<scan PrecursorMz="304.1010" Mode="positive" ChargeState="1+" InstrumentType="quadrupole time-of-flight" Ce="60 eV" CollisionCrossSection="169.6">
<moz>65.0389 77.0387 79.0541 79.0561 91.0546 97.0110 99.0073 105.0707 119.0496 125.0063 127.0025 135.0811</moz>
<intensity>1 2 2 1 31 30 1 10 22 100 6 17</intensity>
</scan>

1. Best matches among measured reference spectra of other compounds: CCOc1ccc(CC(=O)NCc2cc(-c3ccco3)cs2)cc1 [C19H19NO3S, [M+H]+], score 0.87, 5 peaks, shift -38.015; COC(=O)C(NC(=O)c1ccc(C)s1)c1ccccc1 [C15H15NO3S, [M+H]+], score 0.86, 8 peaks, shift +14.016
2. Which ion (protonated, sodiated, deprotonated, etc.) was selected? [M+H]+
3. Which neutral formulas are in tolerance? C11H20F3NOS2 (-0.4 ppm), C16H17NO3S (+2.7 ppm), C10H20Cl2FN3O2 (+6.8 ppm), C7H16F2N5O4P (+9.7 ppm); 45 CHNOPSFCl formulas within 10 ppm
4. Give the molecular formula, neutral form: C16H17NO3S
5. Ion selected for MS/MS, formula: C16H18NO3S+
6. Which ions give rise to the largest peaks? 135.0811 C9H11O+, 125.0063 C6H5OS+, 119.0496 C8H7O+, 105.0707 C8H9+, 97.0110 C5H5S+, 91.0546 C7H7+
7. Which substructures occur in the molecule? ester, amide, methoxy, benzene ring, thiophene
8. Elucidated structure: s1c(C)ccc1C(=O)NC(C(=O)OC)c1ccc(C)cc1
